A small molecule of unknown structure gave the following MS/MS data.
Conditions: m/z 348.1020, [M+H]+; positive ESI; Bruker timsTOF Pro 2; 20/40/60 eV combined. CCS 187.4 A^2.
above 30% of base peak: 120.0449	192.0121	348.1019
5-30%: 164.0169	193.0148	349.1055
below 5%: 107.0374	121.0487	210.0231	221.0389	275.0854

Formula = C16H17N3O4S
Smiles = c1(-c2ccc(C)o2)nc(C(=O)N2CCC3NC(=O)OCC3C2)cs1
